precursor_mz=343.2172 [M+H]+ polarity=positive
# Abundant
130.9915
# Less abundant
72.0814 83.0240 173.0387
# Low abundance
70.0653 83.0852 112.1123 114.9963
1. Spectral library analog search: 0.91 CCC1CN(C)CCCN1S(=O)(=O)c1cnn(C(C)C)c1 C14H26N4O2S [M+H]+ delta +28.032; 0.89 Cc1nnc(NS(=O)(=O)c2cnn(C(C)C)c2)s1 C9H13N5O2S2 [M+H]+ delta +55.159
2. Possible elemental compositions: C16H30N4O2S (+2.9 ppm), C20H32ClFO (-7.7 ppm), C13H26N8O3 (-8.4 ppm), C16H27FN4O3 (+9.4 ppm), C13H32Cl2N6 (+9.9 ppm); 28 CHNOPSFCl formulas within 10 ppm
3. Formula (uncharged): C16H30N4O2S
4. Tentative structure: CC(C)n1cc(S(=O)(=O)N(CCN(C)C)C2CCCCC2)cn1
5. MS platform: Bruker timsTOF Pro 2
6. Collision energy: 60 eV
7. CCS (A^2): 183.2
